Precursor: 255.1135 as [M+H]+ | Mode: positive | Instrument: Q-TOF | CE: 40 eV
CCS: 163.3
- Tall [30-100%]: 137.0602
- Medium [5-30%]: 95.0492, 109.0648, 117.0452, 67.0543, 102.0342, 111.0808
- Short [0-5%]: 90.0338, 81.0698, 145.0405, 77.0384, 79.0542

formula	C15H14N2O2
groups	amide; nitrile; benzene ring; furan
smiles	Cc1oc(C)c(C(=O)Nc2cccc(C#N)c2)c1C
